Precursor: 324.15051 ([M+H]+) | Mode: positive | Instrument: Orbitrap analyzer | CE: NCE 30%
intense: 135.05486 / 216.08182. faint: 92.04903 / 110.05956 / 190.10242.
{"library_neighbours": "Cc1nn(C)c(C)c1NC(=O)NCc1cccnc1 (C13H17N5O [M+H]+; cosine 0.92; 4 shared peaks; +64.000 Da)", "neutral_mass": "323.1434", "formula": "C19H18FN3O", "fragments": "216.08182 C13H11FNO+, 190.10242 C12H13FN+, 135.05486 C7H7N2O+", "rdbe": "12", "smiles": "CCn1cc(-c2ccc(F)cc2)cc1C(=O)NCc1ccccn1", "name": "1-ETHYL-4-(4-FLUOROPHENYL)-N-[(PYRIDIN-2-YL)METHYL]-1H-PYRROLE-2-CARBOXAMIDE"}
